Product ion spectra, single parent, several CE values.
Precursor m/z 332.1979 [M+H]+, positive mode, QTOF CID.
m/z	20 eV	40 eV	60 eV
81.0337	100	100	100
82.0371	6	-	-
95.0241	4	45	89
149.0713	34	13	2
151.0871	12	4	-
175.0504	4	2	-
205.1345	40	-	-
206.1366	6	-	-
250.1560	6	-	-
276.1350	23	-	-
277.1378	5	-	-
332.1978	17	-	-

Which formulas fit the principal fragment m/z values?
276.1350 C14H18N3O3+, 205.1345 C12H17N2O+, 151.0871 C8H11N2O+, 149.0713 C8H9N2O+, 95.0241 C4H3N2O+, 81.0337 C5H5O+
Provide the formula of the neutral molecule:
C18H25N3O3
Best-matching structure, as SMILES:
CC(C)(C)n1cc(C(=O)N(Cc2ccco2)CC2CCCO2)cn1
Compound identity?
1-tert-butyl-N-[(furan-2-yl)methyl]-N-[(oxolan-2-yl)methyl]-1H-pyrazole-4-carboxamide
